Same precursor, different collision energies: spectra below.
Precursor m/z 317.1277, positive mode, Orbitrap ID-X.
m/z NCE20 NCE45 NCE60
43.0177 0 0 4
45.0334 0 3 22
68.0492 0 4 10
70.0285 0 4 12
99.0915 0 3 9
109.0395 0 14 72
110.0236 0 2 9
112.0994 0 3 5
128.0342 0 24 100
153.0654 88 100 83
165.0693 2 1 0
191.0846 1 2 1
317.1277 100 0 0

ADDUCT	[M+H]+
FRAGMENTS	153.0654 C7H9N2O2+; 109.0395 C5H5N2O+; 70.0285 C3H4NO+
FORMULA	C12H20N4O4S
SMILES	Cc1cc(C(=O)NCCN2CCN(S(C)(=O)=O)CC2)no1
